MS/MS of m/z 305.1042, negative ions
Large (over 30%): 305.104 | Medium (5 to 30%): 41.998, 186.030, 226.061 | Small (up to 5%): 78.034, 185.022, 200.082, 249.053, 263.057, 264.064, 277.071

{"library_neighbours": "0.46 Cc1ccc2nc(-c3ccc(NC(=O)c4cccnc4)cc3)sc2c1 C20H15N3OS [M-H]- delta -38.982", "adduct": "[M-H]-", "neutral_mass": "306.1117", "candidate_formulas": "C17H14N4O2 (-0.7 ppm), C10H19F4N2O2P (-1.8 ppm), C8H20ClFN4O5 (+2.8 ppm), C14H15FN4O3 (-4.4 ppm); 25 CHNOPSFCl formulas within 5 ppm", "formula": "C17H14N4O2", "fragments": "226.061 C12H8N3O2-, 186.030 C9H4N3O2-, 41.998 CNO-", "smiles": "O=C(Nc1ccc2ncn(C3CC3)c(=O)c2c1)c1cccnc1", "instrument": "Orbitrap ID-X", "collision_energy": "NCE 20/45/60 merged"}
